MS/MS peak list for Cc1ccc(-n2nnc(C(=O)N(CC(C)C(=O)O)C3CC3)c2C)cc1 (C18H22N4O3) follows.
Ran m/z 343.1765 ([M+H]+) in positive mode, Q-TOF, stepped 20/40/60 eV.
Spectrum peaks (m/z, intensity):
343.1773 | 154
325.1666 | 38
241.1344 | 55
218.0930 | 164
200.0824 | 346
174.0908 | 46
172.0763 | 430
144.0812 | 589
143.0732 | 288
142.0655 | 57
132.0812 | 999
128.0520 | 38
126.0918 | 399
117.0703 | 80
115.0546 | 146
103.0547 | 46
98.0968 | 44
91.0545 | 445
77.0387 | 44
70.0655 | 96
